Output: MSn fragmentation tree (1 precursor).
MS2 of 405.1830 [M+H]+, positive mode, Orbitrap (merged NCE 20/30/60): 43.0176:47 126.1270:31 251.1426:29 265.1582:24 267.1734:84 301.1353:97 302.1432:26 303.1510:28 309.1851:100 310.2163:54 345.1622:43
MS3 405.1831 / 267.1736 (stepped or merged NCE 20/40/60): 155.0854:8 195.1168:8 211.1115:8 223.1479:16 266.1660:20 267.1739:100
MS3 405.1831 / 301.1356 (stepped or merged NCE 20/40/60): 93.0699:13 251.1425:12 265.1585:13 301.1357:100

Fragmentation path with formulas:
C23H30ClO4+, minus C4H7ClO3 gives C19H23O+
C23H30ClO4+, minus C4H8O3 gives C19H22ClO+
Formula: C23H29ClO4
Smiles: CC(=O)OC1(C(C)=O)CCC2C3C=C(Cl)C4=CC(=O)CCC4(C)C3CCC21C
Name: chlormadinone acetate
